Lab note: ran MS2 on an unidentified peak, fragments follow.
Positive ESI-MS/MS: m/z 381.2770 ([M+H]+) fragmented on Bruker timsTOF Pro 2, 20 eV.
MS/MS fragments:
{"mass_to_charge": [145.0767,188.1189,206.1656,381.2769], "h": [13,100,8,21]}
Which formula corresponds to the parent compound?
C22H32N6
Which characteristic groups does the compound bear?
tertiary amine; pyridine; piperidine; imidazole; pyrazole
Assigned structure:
CCN1CCCC(CN(C)Cc2cn3cc(C)ccc3n2)C1c1cnn(C)c1
